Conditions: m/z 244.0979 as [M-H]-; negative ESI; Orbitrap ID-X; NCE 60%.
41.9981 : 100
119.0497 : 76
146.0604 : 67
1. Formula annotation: C14H15NO3
2. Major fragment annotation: 41.9981 CNO-
3. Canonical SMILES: O=C(O)c1cccc(C(=O)NC2CC=CCC2)c1
